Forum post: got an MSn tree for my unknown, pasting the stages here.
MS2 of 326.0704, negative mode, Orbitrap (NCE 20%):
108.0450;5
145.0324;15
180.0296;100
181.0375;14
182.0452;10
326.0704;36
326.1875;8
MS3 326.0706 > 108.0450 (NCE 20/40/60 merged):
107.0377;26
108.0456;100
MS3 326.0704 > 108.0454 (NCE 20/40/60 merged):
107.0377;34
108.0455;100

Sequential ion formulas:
C14H16NO6S- -(C8H10O5S)-> C6H6NO-
C14H16NO6S- -(C8H10O5S)-> C6H6NO-
ADDUCT	[M-H]-
FORMULA	C14H17NO6S
SMILES	COc1cc(C(=O)O)cc(NS(=O)(=O)C2=CCCCC2)c1O
